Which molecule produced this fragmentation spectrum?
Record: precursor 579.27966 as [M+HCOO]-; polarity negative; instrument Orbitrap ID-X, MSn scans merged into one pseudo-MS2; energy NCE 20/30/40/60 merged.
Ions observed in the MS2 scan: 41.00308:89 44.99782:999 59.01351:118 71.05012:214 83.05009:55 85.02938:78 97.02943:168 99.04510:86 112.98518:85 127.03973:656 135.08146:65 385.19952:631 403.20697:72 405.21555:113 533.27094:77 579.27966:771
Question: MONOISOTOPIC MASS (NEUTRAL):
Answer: 534.2829
Question: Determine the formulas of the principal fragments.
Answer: 127.03973 C6H7O3-, 97.02943 C5H5O2-, 71.05012 C4H7O-, 59.01351 C2H3O2-, 44.99782 CHO2-
Question: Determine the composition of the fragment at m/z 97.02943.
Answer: C5H5O2-
Question: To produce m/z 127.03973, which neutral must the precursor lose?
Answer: C24H36O8
Question: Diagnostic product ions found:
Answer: 59.01351 = acetate or sugar cross-ring ion
Question: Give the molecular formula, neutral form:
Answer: C29H42O9
Question: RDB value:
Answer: 9
Question: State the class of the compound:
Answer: Lipids and lipid-like molecules > Steroids and steroid derivatives
Question: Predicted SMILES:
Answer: CC1OC(OC2CCC3(C=O)C4CCC5(C)C(C6=CC(=O)OC6)CCC5(O)C4CCC3(O)C2)CC(O)C1O
Question: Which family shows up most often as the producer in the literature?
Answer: Brassicaceae
